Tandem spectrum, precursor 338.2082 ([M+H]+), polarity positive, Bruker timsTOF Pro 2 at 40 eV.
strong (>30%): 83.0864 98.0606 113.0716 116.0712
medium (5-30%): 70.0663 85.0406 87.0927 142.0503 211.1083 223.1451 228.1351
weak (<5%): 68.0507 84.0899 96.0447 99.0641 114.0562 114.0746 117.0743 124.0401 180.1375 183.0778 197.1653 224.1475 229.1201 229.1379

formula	C17H27N3O4
smiles	O=C(O)C1CCN(C(=O)NC2CCN(C(=O)C3CCCCC3)C2)C1
